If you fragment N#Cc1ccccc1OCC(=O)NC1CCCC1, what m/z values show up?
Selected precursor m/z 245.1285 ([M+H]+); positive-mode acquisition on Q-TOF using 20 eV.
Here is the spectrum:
 Product m/z           RA   annotation
     177.066          100    C9H9N2O2+
     120.045           46      C7H6NO+
     132.045           39      C8H6NO+
     245.129            7  C14H17N2O2+
     149.071            4     C8H9N2O+
     159.055            3     C9H7N2O+
      69.070            2        C5H9+
CCS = 156.9
